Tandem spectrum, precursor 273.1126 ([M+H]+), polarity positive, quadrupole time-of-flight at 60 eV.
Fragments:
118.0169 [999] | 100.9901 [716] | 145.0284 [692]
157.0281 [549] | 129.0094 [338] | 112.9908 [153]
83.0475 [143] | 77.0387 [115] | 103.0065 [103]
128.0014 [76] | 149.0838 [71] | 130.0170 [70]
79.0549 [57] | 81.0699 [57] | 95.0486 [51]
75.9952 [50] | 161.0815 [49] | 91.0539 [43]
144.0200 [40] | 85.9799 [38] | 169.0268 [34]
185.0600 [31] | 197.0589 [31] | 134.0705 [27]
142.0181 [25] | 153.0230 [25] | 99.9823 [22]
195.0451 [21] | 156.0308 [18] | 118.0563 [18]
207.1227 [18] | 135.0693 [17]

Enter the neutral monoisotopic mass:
272.1040
Ion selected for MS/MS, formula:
C11H18ClN4O2+
Which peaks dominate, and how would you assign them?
130.0170 C4H5ClN3+, 128.0014 C4H3ClN3+, 112.9908 C4H2ClN2+, 95.0486 C6H7O+, 83.0475 C5H7O+, 81.0699 C6H9+, 79.0549 C6H7+, 77.0387 C6H5+
Which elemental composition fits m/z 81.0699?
C6H9+
How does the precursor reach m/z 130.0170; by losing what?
C7H13NO2
Proposed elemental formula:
C11H17ClN4O2
How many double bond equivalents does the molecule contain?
5
Which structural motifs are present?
alcohol; aniline nitrogen; pyrimidine; aryl chloride
2D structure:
Nc1ncnc(NCC(CO)C2CCOC2)c1Cl
